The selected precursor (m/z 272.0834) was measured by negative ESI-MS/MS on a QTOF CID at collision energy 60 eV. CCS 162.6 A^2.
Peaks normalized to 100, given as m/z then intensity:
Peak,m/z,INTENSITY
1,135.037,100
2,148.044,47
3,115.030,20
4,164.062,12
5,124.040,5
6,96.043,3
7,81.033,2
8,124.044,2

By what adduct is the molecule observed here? [M-H]-
Q: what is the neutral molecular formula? C14H12FN3O2
SMILES: c1c(F)ccc2[nH]c(CNC(=O)c3ccoc3C)nc12
